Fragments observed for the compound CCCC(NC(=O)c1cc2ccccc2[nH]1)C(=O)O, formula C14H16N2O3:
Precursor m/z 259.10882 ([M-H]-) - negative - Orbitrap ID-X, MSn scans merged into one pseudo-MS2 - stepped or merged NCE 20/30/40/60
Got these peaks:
  116.05008	1.00
  215.11780	0.45
  259.10703	0.07
